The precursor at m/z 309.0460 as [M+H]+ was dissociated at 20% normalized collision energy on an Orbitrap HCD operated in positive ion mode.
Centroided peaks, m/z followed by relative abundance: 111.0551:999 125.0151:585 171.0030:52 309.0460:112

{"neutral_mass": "308.0386", "precursor_ion": "C14H14ClN2O2S+", "fragments": "171.0030 C8H8ClS+, 125.0151 C7H6Cl+, 111.0551 C5H7N2O+", "diagnostic_ions": "125.0151 = chlorobenzyl", "formula": "C14H13ClN2O2S", "rdbe": "9", "groups": "amide, thioether, benzene ring, furan, aryl chloride", "smiles": "O=C(CSCc1ccccc1Cl)NN=Cc1ccco1"}
